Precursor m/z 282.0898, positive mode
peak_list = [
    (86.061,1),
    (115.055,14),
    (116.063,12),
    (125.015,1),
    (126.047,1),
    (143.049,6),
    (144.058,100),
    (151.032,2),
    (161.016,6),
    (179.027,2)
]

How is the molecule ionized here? [M+H]+. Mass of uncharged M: 281.0819. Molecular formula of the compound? C14H16ClNO3. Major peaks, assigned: 161.016 C10H6Cl+; 143.049 C10H7O+; 116.063 C9H8+; 115.055 C9H7+. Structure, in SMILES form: O=C(O)CCCNC(=O)C1CC1c1ccccc1Cl. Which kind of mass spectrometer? Bruker timsTOF Pro 2. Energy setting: 40 eV.
